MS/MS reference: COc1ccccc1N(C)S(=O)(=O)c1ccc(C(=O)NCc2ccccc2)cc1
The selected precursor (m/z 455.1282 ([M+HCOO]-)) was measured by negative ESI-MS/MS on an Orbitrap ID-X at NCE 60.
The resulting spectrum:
> [240.1030,3]
> [224.1084,4]
> [209.0847,100]
> [150.0193,7]
> [140.0350,4]
> [139.9936,68]
> [136.0764,7]
> [122.0248,6]
> [63.9620,16]
> [44.9977,84]
